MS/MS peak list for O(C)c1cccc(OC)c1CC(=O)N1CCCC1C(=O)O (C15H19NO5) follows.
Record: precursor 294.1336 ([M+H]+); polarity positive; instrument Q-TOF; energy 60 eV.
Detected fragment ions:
[70.0664,61] [C4H8N+],[77.0397,146] [C6H5+],[91.0549,999] [C7H7+],[93.0708,43] [C7H9+],[103.0550,36] [C8H7+],[105.0342,38] [C7H5O+],[106.0420,38] [C7H6O+],[151.0759,28] [C9H11O2+]
CCS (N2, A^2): 163.1
